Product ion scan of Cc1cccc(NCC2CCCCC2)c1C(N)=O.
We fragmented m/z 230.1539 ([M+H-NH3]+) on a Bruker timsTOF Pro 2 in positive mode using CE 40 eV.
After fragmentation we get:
mass	77.0396	79.0554	81.0708	91.0547	93.0579	93.0705	95.0860	105.0706	117.0577	120.0813	130.0657	132.0817	133.0528	134.0603	144.0817	148.0764
rel_int	312	299	352	802	222	371	402	395	348	904	378	242	536	325	633	1000
label	C6H5+	C6H7+	C6H9+	C7H7+	C6H7N+	C7H9+	C7H11+	C8H9+	C8H7N+	C8H10N+	C9H8N+	C9H10N+	C8H7NO+	C8H8NO+	C10H10N+	C9H10NO+
Collision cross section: 160.5
